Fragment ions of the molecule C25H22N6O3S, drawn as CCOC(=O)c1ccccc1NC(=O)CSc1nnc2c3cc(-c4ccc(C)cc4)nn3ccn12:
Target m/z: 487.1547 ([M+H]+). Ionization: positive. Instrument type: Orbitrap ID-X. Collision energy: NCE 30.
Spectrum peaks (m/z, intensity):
+++ [>30%]: [441.112 [C23H17N6O2S+] 322.075 [C16H12N5OS+]]
++ [5-30%]: [280.065 [C14H10N5S+] 250.109 [C14H12N5+]]
+ [<5%]: [294.081 [C15H12N5S+] 281.073 262.109 206.081 [C11H12NO3+] 178.050 [C9H8NO3+]]
